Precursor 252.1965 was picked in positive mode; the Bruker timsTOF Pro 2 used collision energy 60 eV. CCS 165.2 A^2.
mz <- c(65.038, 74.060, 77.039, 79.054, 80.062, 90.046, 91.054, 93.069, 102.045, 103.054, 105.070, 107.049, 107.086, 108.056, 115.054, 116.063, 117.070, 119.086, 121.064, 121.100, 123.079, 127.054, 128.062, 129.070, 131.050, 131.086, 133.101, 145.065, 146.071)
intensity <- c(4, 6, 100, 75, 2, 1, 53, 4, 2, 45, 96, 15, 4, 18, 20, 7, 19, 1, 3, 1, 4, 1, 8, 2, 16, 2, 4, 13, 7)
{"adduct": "[M+H]+", "precursor_ion": "C15H26NO2+", "fragments": "105.070 C8H9+, 79.054 C6H7+, 77.039 C6H5+", "formula": "C15H25NO2", "groups": "alcohol; secondary amine; benzene ring", "smiles": "Cc1ccc(OCC(O)CNC(C)(C)C)cc1C", "name": "1-(tert-butylamino)-3-(3,4-dimethylphenoxy)propan-2-ol"}
